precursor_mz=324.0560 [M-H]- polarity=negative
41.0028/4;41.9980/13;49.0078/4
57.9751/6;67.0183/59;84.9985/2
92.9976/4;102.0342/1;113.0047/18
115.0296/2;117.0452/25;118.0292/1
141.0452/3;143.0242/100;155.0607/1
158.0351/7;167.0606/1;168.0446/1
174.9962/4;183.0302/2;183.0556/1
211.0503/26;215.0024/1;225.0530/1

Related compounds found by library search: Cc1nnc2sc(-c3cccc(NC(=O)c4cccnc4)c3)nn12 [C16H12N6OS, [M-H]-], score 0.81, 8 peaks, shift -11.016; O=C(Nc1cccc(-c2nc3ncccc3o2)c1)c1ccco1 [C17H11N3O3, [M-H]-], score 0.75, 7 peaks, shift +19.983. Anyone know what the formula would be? C15H11N5O2S. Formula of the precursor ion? C15H10N5O2S-. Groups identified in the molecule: amide, benzene ring, furan. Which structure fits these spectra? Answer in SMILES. Cc1nnc2sc(-c3ccc(NC(=O)c4ccco4)cc3)nn12. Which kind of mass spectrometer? Orbitrap ID-X. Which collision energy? NCE 60%.
